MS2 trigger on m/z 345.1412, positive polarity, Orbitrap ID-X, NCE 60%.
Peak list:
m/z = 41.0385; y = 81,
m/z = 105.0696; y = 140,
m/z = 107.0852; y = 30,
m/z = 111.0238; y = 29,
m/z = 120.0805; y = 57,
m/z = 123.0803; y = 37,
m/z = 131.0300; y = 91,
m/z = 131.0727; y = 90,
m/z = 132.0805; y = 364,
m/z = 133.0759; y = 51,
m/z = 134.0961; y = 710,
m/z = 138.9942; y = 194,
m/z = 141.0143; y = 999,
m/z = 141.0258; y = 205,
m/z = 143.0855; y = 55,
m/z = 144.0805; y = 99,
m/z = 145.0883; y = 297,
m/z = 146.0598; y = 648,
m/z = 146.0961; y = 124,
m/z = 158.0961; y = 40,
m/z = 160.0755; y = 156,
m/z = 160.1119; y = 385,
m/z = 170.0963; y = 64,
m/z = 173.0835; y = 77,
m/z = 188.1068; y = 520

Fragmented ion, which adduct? [M+H]+
Which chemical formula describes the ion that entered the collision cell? C19H19F2N2O2+
Peak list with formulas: 146.0598 C9H8NO+, 141.0143 C7H3F2O+, 134.0961 C9H12N+
Identify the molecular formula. C19H18F2N2O2
RDBE: 11
Substructure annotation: amide; lactam; benzene ring; aryl fluoride
Proposed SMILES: C1CC(NC(=O)c2cc(F)cc(F)c2)C(=O)N1c1ccc(C)c(C)c1
